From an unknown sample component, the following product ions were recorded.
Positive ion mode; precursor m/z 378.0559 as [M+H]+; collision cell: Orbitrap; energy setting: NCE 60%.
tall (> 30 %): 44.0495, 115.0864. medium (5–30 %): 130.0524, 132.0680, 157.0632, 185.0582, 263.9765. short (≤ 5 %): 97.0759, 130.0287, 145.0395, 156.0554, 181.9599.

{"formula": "C15H16BrN5O2", "smiles": "CN1CCC(NC(=O)Nc2cnn(-c3ccccc3Br)c2)C1=O"}
